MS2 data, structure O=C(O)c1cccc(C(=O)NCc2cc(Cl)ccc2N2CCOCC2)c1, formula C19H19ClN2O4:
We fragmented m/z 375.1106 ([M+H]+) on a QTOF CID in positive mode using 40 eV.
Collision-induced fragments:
# + <5%
121.0286 [C7H5O2+]; 131.0737 [C9H9N+]; 117.0582 [C8H7N+]; 144.0813 [C10H10N+]; 166.0423 [C9H9ClN+]
# ++ 5-30%
180.0580 [C10H11ClN+]; 198.0686 [C10H13ClNO+]; 152.0267 [C8H7ClN+]; 154.0424 [C8H9ClN+]; 168.0580 [C9H11ClN+]; 145.0891 [C10H11N+]; 167.0503
# +++ >30%
210.0687 [C11H13ClNO+]; 149.0240 [C8H5O3+]; 182.0739 [C10H13ClN+]
